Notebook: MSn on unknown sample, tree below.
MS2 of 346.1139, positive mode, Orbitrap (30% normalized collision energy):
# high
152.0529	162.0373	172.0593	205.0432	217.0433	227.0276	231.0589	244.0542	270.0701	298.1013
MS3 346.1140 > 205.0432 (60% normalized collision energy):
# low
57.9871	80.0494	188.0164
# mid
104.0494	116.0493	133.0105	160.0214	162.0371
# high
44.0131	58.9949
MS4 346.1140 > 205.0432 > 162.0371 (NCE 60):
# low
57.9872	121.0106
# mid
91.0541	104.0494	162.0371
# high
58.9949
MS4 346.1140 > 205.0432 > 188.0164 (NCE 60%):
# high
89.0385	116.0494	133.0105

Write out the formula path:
C16H17FN5OS+ -(C6H8FN3)-> C10H9N2OS+ -(CHNO)-> C9H8NS+
C16H17FN5OS+ -(C6H8FN3)-> C10H9N2OS+ -(H3N)-> C10H6NOS+
1. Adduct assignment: [M+H]+
2. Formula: C16H16FN5OS
3. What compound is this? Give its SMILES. NC(=O)c1cccc(-c2nc(-c3cn(CCCCF)nn3)cs2)c1
